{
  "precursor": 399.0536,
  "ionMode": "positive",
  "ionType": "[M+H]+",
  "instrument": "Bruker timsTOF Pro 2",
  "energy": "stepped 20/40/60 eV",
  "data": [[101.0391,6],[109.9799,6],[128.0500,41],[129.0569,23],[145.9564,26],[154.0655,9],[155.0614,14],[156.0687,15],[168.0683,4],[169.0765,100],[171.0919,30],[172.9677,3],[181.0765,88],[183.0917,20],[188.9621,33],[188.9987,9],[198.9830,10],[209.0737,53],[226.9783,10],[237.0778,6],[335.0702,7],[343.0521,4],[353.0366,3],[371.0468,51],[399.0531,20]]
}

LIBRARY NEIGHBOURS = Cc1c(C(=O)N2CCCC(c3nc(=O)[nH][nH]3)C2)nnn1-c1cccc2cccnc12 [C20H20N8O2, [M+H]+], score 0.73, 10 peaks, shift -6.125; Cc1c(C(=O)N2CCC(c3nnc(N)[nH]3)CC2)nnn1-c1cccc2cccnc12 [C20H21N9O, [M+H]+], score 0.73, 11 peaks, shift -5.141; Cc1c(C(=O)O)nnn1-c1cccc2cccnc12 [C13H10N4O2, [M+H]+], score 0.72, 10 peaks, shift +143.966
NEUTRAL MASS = 398.0450
FORMULA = C18H12Cl2N6O
FRAGMENTS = 237.0778 C13H9N4O+, 188.9621 C6H3Cl2N2O+, 172.9677 C6H3Cl2N2+, 145.9564 C5H2Cl2N+, 129.0569 C9H7N+, 128.0500 C9H6N+, 109.9799 C5HClN+
GROUPS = amide, benzene ring, pyridine, aryl chloride
SMILES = n1nc(C(=O)Nc2cc(Cl)c(Cl)cn2)c(C)n1-c1cccc2cccnc12
